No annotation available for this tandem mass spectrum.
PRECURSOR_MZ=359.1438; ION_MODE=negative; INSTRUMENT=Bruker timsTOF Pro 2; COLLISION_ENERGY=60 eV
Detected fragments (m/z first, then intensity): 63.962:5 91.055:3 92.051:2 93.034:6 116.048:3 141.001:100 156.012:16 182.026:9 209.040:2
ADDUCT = [M-H]-
NEUTRAL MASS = 360.1508
FORMULA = C19H24N2O3S
GROUPS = tertiary amine; sulfonamide; benzene ring; morpholine
SMILES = O=S(=O)(NC(Cc1ccccc1)CN1CCOCC1)c1ccccc1
